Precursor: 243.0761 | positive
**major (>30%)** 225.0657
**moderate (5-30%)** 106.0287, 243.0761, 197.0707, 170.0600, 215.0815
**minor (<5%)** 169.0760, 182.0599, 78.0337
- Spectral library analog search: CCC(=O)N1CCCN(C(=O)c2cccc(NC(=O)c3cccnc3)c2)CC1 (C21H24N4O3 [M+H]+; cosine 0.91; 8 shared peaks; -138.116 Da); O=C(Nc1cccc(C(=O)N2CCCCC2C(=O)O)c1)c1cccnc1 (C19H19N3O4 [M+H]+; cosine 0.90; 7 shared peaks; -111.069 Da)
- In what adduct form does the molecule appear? [M+H]+
- Top-ranked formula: C13H10N2O3
- Assigned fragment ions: 225.0657 C13H9N2O2+, 215.0815 C12H11N2O2+, 197.0707 C12H9N2O+, 169.0760 C11H9N2+, 106.0287 C6H4NO+
- Observed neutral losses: H2O (water) to 225.0657, CO (carbon monoxide) to 215.0815, CH2O2 (formic acid (or H2O + CO)) to 197.0707
- Which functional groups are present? carboxylic acid, amide, benzene ring, pyridine
- Translate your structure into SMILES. O=C(O)c1cccc(NC(=O)c2cccnc2)c1
- Best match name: 3-[(pyridin-3-ylcarbonyl)amino]benzoic acid
- MS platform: Orbitrap ID-X
- Energy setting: NCE 30%
